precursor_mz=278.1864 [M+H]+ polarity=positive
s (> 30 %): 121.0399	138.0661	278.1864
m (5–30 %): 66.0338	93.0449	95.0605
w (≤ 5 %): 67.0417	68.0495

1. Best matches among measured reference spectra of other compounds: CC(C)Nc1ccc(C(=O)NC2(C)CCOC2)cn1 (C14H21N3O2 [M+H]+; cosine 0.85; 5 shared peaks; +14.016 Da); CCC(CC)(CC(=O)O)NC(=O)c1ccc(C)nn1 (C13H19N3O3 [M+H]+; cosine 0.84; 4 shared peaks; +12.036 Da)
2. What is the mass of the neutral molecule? 277.1790
3. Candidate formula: C15H23N3O2
4. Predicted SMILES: Cc1nnccc1C(=O)NC1(CO)CCCCCCC1
5. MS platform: Orbitrap ID-X, MSn scans merged into one pseudo-MS2
6. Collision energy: stepped or merged NCE 15/20/30/40/60
